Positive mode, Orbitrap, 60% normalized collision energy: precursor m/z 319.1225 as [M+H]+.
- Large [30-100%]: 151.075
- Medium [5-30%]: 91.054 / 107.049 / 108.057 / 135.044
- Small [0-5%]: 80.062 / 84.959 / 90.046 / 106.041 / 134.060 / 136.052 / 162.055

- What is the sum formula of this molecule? C15H18N4O2S
- What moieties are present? methoxy; benzene ring
- What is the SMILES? COc1ccc(Cc2nn3c(C(C)C)nnc3s2)cc1OC
- What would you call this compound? 6-(3,4-dimethoxybenzyl)-3-isopropyl[1,2,4]triazolo[3,4-b][1,3,4]thiadiazole
